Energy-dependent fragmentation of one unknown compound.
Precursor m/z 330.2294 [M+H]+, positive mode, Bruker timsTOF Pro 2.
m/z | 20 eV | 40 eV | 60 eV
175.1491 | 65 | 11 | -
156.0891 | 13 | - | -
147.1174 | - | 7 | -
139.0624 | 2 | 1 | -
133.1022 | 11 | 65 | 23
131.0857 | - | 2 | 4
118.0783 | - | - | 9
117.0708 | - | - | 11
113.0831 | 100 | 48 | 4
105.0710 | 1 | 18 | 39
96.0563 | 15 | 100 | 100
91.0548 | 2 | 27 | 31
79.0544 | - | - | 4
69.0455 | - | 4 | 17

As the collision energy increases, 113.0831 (C4H9N4+) gives way to 96.0563 (C4H6N3+) as the dominant ion.
fragments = 175.1491 C13H19+; 156.0891 C5H10N5O+; 133.1022 C10H13+; 117.0708 C9H9+; 113.0831 C4H9N4+; 105.0710 C8H9+; 96.0563 C4H6N3+; 91.0548 C7H7+
formula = C18H27N5O
smiles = CC(C)C(NC(=O)NCc1ncn(C)n1)c1ccc(C(C)C)cc1
